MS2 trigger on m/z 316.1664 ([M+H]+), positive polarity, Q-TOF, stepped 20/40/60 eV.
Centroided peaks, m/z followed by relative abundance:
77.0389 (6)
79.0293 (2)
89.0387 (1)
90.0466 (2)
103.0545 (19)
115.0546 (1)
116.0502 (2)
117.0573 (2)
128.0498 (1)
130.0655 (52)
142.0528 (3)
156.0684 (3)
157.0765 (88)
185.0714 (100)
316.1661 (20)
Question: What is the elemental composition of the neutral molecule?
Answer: C17H21N3O3
Question: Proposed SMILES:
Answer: c1cc(CN2CC(OC)CC2CO)ccc1Oc1cnccn1
